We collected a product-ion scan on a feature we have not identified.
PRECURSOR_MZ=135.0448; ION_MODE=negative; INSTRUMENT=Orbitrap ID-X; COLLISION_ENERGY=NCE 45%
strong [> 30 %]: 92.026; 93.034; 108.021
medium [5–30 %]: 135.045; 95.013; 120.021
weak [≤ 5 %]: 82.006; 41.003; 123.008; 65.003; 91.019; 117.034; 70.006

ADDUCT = [M-H]-
FRAGMENTS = 120.021 C7H4O2-; 93.034 C6H5O-; 92.026 C6H4O-; 41.003 C2HO-
NEUTRAL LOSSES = CH3 (a methyl radical) to 120.021
FORMULA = C8H8O2
RDBE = 5
CLASS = Organic oxygen compounds > Organooxygen compounds > Carbonyl compounds
SMILES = CC(=O)c1ccc(O)cc1
NAME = 4'-Hydroxyacetophenone
REPORTED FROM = Picea abies, Dysoxylum lenticellare, among others
